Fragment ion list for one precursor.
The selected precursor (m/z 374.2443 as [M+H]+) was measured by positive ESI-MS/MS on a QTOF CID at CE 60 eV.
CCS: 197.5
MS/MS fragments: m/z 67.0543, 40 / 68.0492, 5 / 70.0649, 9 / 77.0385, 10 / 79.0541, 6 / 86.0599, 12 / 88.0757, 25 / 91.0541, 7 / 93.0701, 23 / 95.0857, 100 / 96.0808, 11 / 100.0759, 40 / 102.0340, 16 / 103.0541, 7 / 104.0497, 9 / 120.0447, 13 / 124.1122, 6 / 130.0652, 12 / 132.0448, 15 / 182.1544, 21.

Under [M+H]+, neutral M equals 374.2443 - 1.0073 = 373.2370 Da.
Searched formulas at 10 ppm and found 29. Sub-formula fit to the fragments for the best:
C14H31N9OS -0.5 ppm, 89%
C21H31N3O3 +1.3 ppm, 100%
C15H32N7O2P +4.1 ppm, 89%
C17H27N9O +8.5 ppm, 100%
C26H31NO -9.5 ppm, 100%
The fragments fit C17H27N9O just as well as C21H31N3O3, but the true formula is C21H31N3O3 (+1.3 ppm, RDBE 8).
Key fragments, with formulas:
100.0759 C5H10NO+, loss of C16H22N2O2; methylene-morpholinium
95.0857 C7H11+, loss of C14H21N3O3
93.0701 C7H9+, loss of C14H23N3O3
88.0757 C4H10NO+, loss of C17H22N2O2
67.0543 C5H7+, loss of C16H25N3O3
The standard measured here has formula C21H31N3O3 and structure N1(C2(CNCC(O)COc3ccc(C#N)cc3)CCCCC2)CCOCC1.
